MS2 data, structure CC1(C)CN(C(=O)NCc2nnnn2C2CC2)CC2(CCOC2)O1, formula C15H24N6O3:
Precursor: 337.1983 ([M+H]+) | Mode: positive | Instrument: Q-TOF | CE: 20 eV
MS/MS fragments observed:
mz,intensity,formula
83.0496,91,C5H7O+
84.0809,37,C5H10N+
101.0604,59,C5H9O2+
139.0867,23,C7H11N2O+
140.0935,74,C5H10N5+
154.1228,130,C9H16NO+
166.0730,504,C6H8N5O+
170.1184,21,C9H16NO2+
172.1337,572,C9H18NO2+
198.1130,202,C10H16NO3+
209.1294,49,C11H17N2O2+
227.1395,499,C11H19N2O3+
254.1507,85,
319.1878,153,C15H23N6O2+
337.1988,999,C15H25N6O3+
Collision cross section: 179.8
